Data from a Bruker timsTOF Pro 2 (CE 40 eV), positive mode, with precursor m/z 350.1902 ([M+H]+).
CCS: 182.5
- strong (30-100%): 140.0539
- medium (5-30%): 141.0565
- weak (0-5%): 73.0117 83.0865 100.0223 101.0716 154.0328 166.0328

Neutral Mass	349.1824
Formula	C18H27N3O2S
Rdbe	7
Groups	amide, thiazole
Smiles	Cc1cnc(C(C)(C)NC(=O)C2CN(C(=O)C3CCCCC3)C2)s1
